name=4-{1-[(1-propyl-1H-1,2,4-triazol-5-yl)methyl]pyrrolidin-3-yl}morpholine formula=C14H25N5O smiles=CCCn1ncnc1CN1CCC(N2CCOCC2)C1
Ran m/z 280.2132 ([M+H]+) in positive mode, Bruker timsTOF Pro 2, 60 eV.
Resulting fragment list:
strong (>30%): 82.066 [C5H8N+] 84.082 [C5H10N+] 100.076 [C5H10NO+] 126.092 [C7H12NO+]
medium (5-30%): 67.043 [C4H5N+] 80.050 [C5H6N+] 98.061 [C5H8NO+] 98.097 [C6H12N+] 112.076 [C6H10NO+] 113.084 140.107 [C8H14NO+] 141.103 [C7H13N2O+]
weak (<5%): 70.066 [C4H8N+] 94.066 [C6H8N+] 96.081 [C6H10N+] 97.078 [C5H9N2+]
Ion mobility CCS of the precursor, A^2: 163.4
